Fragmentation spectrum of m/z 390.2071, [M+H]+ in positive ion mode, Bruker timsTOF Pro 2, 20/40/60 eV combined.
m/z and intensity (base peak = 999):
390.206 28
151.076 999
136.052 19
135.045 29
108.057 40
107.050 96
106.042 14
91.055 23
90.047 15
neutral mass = 389.1991
diagnostic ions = 107.050 = hydroxybenzyl; 91.055 = benzyl/tropylium
formula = C25H27NO3
name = N-[(3,4-dimethoxyphenyl)methyl]-N-methyl-3,3-diphenylpropanamide
smiles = COc1ccc(CN(C)C(=O)CC(c2ccccc2)c2ccccc2)cc1OC
